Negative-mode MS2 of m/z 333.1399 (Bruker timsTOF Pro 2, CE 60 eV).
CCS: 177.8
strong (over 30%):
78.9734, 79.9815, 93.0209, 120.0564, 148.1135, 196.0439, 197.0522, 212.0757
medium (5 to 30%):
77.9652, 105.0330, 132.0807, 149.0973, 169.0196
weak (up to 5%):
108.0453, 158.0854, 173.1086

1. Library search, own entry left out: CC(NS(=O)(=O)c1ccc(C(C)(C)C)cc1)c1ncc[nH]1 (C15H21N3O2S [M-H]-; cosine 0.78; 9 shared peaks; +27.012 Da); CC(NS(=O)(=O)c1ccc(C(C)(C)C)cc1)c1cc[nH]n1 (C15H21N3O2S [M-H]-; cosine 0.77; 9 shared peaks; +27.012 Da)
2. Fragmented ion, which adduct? [M-H]-
3. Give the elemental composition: C16H22N4O2S
4. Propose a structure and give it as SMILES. CCc1ccc(S(=O)(=O)NC2(c3nnc[nH]3)CCC2)cc1CC
